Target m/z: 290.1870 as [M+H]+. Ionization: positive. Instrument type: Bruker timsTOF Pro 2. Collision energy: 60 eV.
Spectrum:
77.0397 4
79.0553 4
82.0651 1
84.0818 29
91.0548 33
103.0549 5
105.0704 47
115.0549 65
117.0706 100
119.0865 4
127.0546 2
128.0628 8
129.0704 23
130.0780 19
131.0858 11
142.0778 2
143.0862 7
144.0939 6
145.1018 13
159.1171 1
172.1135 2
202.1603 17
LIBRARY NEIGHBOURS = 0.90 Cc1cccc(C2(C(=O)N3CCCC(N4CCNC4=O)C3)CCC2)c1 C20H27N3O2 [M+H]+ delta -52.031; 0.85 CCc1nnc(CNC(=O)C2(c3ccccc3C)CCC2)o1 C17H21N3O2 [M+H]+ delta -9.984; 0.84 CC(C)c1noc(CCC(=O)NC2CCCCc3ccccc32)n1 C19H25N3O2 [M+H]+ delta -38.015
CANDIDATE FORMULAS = C9H23N9S (0.0 ppm), C16H23N3O2 (+2.4 ppm), C11H24ClN7 (+5.4 ppm), C9H20FN9O (+7.7 ppm); 9 CHNOPSFCl formulas within 10 ppm
FORMULA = C16H23N3O2
RDBE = 7
GROUPS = amide; imide; tertiary amine; urea; benzene ring; piperidine
SMILES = Cc1ccccc1C1CCN(C(C)C(=O)NC(N)=O)CC1
